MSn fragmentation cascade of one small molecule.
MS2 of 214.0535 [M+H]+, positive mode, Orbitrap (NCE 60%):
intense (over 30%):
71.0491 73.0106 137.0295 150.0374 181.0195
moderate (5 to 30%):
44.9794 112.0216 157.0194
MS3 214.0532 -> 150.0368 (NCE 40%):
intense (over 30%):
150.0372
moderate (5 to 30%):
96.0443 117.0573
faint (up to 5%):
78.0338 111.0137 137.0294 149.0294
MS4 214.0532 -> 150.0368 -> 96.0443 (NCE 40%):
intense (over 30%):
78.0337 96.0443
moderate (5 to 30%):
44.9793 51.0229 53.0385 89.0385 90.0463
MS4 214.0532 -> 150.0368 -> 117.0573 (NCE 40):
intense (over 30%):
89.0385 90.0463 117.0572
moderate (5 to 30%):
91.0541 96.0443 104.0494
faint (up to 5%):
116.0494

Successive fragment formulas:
C9H12NO3S+ -(CH4O3)-> C8H8NS+ -(HS)-> C8H7N+
{"formula": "C9H11NO3S", "smiles": "Cc1nc(C2CCCO2)sc1C(=O)O"}
